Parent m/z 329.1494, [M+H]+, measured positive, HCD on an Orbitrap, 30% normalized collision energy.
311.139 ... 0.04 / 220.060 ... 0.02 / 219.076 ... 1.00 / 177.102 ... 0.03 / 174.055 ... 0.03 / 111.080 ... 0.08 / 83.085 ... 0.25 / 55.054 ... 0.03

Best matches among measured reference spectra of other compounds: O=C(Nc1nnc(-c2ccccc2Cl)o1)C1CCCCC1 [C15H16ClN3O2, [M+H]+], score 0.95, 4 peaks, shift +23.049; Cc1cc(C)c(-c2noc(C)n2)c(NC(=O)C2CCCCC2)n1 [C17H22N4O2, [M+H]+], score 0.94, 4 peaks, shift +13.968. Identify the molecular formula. C18H20N2O4. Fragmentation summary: 311.139 C18H19N2O3+; 219.076 C11H11N2O3+; 111.080 C7H11O+; 83.085 C6H11+. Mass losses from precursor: H2O (water) to 311.139. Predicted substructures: amide; benzene ring. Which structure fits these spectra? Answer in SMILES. O=C(CC1CCCC1)NCc1cc(-c2ccc3c(c2)OCO3)on1.
